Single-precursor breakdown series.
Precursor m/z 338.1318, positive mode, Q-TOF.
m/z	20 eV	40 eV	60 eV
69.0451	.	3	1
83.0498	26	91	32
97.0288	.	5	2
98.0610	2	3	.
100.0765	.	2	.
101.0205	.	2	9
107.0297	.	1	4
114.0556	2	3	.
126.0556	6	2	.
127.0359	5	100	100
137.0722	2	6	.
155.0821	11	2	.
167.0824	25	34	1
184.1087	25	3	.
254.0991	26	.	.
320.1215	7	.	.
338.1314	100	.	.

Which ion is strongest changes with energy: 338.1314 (C16H18F2N3O3+) at the low end, 127.0359 (C7H5F2+) at the high end.
What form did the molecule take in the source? [M+H]+. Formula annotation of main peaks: 254.0991 C13H14F2NO2+; 155.0821 C7H11N2O2+; 127.0359 C7H5F2+; 83.0498 C5H7O+. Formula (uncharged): C16H17F2N3O3. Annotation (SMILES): Cc1noc(C2OCCC2CNC(=O)Cc2cccc(F)c2F)n1.
